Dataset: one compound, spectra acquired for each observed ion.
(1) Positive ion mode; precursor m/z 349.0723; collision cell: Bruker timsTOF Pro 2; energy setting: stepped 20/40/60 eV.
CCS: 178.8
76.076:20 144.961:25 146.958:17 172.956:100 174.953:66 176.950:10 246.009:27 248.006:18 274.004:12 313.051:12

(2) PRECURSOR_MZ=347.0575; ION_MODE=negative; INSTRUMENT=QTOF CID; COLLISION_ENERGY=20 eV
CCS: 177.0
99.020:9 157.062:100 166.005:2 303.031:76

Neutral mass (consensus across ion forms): 348.0650 from 349.0723 as [M+H]+, 348.0648 from 347.0575 as [M-H]-
What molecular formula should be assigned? C14H18Cl2N2O4. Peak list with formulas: from the [M-H]- precursor, 303.031 C12H13Cl2N2O3-; 157.062 C6H9N2O3-. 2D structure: O=C(NC(C(=O)NCC(C)O)C(C)O)c1cc(Cl)ccc1Cl.
